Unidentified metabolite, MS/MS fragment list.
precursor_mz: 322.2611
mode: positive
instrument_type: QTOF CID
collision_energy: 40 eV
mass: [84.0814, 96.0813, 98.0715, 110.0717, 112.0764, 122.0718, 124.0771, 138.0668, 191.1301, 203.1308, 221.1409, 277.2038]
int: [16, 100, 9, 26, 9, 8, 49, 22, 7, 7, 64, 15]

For [M+H]+ the neutral molecule weighs 322.2611 - 1.0073 = 321.2538.
10 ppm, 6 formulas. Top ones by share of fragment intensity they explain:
C14H32FN5O2 -0.6 ppm, 20%
C15H36N3O2P -2.1 ppm, 5%
C17H31N5O +3.0 ppm, 83%
Formula C17H31N5O matches the most product ion signal (+3.0 ppm, 5 rings plus double bonds).
Here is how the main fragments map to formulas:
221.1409 C11H17N4O+, loss of C6H15N
138.0668 C6H8N3O+, loss of C11H24N2
124.0771 C7H10NO+, loss of C10H22N4
110.0717 C5H8N3+, loss of C12H24N2O
96.0813 C6H10N+, loss of C11H22N4O
Product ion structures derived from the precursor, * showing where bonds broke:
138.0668 *CC(=O)Nc1cc(C)nn1*
124.0771 *C(=O)CN1CCCC(*)C1
96.0813 *CN1CCCC(*)C1
Identified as N-(1-tert-butyl-3-methyl-1H-pyrazol-5-yl)-2-[3-(dimethylamino)piperidin-1-yl]acetamide (C17H31N5O); SMILES: CN(C)C1CCCN(CC(=O)Nc2cc(C)nn2C(C)(C)C)C1
